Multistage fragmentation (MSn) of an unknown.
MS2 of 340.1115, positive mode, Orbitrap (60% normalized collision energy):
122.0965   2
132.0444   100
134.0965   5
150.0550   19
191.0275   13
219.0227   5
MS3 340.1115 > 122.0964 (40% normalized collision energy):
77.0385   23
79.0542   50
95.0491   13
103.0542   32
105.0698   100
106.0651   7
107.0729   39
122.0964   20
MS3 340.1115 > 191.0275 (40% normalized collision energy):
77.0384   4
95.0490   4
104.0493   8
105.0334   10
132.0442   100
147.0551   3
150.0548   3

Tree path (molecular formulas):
C18H18N3O2S+ -(C10H6N2O2S)-> C8H12N+
C18H18N3O2S+ -(C9H11NO)-> C9H7N2OS+
adduct	[M+H]+
formula	C18H17N3O2S
smiles	Cc1cccc(C)c1NC(=O)CSc1nc(=O)c2ccccc2[nH]1
